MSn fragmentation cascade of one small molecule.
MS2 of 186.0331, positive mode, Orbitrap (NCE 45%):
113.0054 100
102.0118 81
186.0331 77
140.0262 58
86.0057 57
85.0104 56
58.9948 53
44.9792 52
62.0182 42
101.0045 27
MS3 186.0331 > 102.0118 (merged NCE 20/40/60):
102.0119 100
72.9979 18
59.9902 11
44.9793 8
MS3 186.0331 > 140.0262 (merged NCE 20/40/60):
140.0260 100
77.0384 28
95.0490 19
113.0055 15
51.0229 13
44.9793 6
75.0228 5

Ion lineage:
C6H8N3O2S+ -(C4H4O2)-> C2H4N3S+
1. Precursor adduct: [M+H]+
2. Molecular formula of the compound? C6H7N3O2S
3. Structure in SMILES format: O=C(O)C1CSc2cnnn2C1
